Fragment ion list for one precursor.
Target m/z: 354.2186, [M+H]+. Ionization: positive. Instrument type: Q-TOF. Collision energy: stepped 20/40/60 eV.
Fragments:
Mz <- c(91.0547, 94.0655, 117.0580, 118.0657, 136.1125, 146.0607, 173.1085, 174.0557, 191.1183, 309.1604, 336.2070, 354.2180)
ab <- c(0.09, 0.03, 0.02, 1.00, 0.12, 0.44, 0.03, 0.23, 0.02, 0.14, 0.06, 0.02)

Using [M+H]+, the arithmetic 354.2186 - 1.0073 gives 353.2113 Da for M.
31 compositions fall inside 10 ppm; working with C21H27N3O2 (+2.8 ppm; RDBE 10).
Working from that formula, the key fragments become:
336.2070 C21H26N3O+, loss of water (H2O)
309.1604 C19H21N2O2+, loss of dimethylamine or ethylamine (C2H7N)
174.0557 C10H8NO2+, loss of C11H20N2
146.0607 C9H8NO+, loss of C12H20N2O
136.1125 C9H14N+, loss of C12H14N2O2
118.0657 C8H8N+, loss of C13H20N2O2
91.0547 C7H7+, loss of C14H21N3O2; benzyl/tropylium
Observed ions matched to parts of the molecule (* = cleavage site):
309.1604 *C(=O)Cc1ccccc1NCC(=O)N(c1ccccc1)C(C)C
174.0557 *C(=O)CNc1ccccc1CC(*)=O
136.1125 *N(c1ccccc1)C(C)C
91.0547 *Cc1ccccc1*
The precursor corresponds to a C21H27N3O2 species with structure CC(C)N(C(=O)CNc1ccccc1CC(=O)N(C)C)c1ccccc1.
